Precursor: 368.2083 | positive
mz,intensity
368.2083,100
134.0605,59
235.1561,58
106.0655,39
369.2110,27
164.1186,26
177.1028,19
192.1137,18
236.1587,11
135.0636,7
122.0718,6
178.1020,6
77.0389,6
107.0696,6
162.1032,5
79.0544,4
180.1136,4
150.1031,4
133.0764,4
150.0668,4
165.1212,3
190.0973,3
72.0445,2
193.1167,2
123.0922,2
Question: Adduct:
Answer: [M+H]+
Question: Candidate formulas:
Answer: C11H27FN9O2P (+0.2 ppm), C20H25N5O2 (+0.5 ppm), C12H29N7O4S (+2.3 ppm), C13H30FN7S2 (+6.0 ppm), C17H29N5O2S (-8.6 ppm); 34 CHNOPSFCl formulas within 10 ppm
Question: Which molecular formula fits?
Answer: C20H25N5O2
Question: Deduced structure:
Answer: Cc1ccc(CC(=O)N2CCOC(c3ccnc(N4CCCC4)n3)C2)cn1
Question: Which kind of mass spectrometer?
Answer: Bruker timsTOF Pro 2
Question: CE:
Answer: 20/40/60 eV combined
Question: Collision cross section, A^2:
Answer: 177.5
